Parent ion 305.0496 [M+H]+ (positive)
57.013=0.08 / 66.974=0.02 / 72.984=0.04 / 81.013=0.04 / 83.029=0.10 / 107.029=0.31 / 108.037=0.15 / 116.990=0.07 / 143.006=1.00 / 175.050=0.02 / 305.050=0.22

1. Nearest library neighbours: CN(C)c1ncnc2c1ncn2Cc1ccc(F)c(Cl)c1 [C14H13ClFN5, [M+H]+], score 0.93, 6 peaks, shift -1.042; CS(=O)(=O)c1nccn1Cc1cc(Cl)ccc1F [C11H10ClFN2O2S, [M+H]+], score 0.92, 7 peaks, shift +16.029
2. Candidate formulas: C17H14Cl2O (+0.5 ppm), C16H8N4OS (+1.5 ppm), C15H10ClFN2O2 (+2.8 ppm); 33 CHNOPSFCl formulas within 5 ppm
3. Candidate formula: C15H10ClFN2O2
4. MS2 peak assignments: 143.006 C7H5ClF+, 108.037 C7H5F+, 107.029 C7H4F+
5. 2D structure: O=c1ccc(-c2ccco2)nn1Cc1c(F)cccc1Cl
6. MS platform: Orbitrap ID-X, MSn scans merged into one pseudo-MS2
7. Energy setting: stepped or merged NCE 20/30/40/60
